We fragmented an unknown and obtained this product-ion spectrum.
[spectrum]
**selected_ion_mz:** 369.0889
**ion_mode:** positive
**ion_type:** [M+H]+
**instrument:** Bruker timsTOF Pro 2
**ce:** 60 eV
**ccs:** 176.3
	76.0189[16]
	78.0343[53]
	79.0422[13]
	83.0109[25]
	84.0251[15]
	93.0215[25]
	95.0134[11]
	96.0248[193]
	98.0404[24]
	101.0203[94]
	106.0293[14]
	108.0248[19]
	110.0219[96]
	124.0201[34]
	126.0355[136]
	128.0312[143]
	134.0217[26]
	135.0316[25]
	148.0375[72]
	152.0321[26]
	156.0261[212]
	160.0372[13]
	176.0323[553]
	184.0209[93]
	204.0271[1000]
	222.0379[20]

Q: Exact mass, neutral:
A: 368.0806
Q: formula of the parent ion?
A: C17H16F3N2O2S+
Q: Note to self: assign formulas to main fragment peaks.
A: 204.0271 C8H5F3NO2+, 184.0209 C8H4F2NO2+, 176.0323 C7H5F3NO+
Q: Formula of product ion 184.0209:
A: C8H4F2NO2+
Q: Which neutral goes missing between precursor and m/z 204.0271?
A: C9H11NS
Q: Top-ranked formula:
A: C17H15F3N2O2S
Q: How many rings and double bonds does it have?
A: 10
Q: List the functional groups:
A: amide, thioether, benzene ring, pyridine, trifluoromethyl
Q: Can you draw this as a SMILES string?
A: CC1CN(C(=O)c2cccn(CC(F)(F)F)c2=O)c2ccccc2S1
